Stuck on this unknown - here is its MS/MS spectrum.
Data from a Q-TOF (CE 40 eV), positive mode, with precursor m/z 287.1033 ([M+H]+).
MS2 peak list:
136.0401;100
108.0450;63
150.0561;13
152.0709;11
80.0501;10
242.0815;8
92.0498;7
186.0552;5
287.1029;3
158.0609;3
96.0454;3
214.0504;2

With [M+H]+ as the ion type, we get M = 287.1033 - 1.0073 = 286.0960.
40 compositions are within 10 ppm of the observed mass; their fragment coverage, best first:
C8H14N8O2S -0.1 ppm, 100%
C15H14N2O4 +2.3 ppm, 100%
C9H15N6O3P +5.9 ppm, 100%
Fragment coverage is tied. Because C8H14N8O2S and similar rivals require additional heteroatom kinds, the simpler C15H14N2O4 is chosen (+2.3 ppm; RDBE 10).
Annotated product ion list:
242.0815 C14H12NO3+, loss of formamide (or NH3 + CO) (CH3NO)
152.0709 C8H10NO2+, loss of C7H5NO2
150.0561 C8H8NO2+, loss of C7H7NO2
136.0401 C7H6NO2+, loss of C8H9NO2
108.0450 C6H6NO+, loss of C9H9NO3
92.0498 C6H6N+, loss of C9H9NO4
80.0501 C5H6N+, loss of C10H9NO4
Interpreted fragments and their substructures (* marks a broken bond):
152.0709 *Nc1ccc2c(c1)OCCO2
150.0561 *Nc1ccc2c(c1)OCCO2
136.0401 *C(=O)c1c[nH]c(=O)cc1C
108.0450 *c1c[nH]c(=O)cc1C
Verdict: Cc1cc(=O)[nH]cc1C(=O)Nc1ccc2c(c1)OCCO2 (formula C15H14N2O4).
